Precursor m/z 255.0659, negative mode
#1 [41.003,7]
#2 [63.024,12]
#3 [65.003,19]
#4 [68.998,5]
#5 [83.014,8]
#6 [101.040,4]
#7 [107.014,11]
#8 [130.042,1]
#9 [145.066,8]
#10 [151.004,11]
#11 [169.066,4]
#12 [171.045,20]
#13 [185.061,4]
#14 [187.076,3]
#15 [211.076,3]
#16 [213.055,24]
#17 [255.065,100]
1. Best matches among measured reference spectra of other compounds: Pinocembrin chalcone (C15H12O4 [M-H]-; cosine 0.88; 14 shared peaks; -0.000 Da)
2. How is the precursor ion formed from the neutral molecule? [M-H]-
3. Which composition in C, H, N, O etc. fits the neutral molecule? C15H12O4
4. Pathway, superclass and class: Shikimates and Phenylpropanoids; Flavonoids
5. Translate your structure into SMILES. O=C1CC(c2ccccc2)Oc2cc(O)cc(O)c21
6. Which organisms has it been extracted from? Glycyrrhiza glabra, Boesenbergia rotunda, among others
7. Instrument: Orbitrap ID-X, MSn scans merged into one pseudo-MS2
8. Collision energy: stepped or merged NCE 20/40/45/60
